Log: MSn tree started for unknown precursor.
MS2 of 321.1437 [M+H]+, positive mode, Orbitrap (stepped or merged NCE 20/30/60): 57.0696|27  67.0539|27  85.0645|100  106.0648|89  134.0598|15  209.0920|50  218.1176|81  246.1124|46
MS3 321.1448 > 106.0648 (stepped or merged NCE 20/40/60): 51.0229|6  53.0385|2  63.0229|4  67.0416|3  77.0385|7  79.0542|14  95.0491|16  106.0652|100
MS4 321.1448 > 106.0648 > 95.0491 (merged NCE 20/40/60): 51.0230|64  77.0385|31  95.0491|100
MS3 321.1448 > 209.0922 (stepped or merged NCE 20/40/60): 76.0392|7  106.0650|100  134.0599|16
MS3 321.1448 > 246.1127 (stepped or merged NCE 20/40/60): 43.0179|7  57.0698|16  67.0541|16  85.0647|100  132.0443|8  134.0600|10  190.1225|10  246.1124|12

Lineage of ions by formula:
C16H21N2O5+ -(C9H13NO5)-> C7H8N+
C16H21N2O5+ -(C6H8O2)-> C10H13N2O3+
C16H21N2O5+ -(C2H5NO2)-> C14H16NO3+
{"formula": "C16H20N2O5", "smiles": "O=C(O)CNC(=O)Cc1ccc(NC(=O)C2CCCCO2)cc1"}
